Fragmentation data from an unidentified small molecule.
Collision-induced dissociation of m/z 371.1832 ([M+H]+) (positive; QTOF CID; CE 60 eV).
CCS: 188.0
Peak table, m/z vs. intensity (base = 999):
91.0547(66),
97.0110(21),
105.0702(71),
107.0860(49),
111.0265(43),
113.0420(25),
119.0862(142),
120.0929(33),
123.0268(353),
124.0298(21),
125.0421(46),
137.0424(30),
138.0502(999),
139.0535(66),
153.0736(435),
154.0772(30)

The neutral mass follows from [M+H]+ as 371.1832 - 1.0073 = 370.1759 Da.
Elemental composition C18H30N2O2S2 (+2.8 ppm, RDBE 5), picked from 70 formulas within 10 ppm.
Annotated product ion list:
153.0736 C9H13S+, loss of C9H18N2O2S
138.0502 C8H10S+, loss of C10H21N2O2S
123.0268 C7H7S+, loss of C11H24N2O2S
119.0862 C9H11+, loss of C9H20N2O2S2
105.0702 C8H9+, loss of C10H22N2O2S2
Here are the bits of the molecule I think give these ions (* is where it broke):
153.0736 *Cc1ccc(C(C)(C)C)s1
138.0502 *c1ccc(C(C)(C)C)s1
ID: CC(C)(C)c1ccc(CN2CCC(N3CCS(=O)(=O)CC3)CC2)s1  FORMULA: C18H30N2O2S2
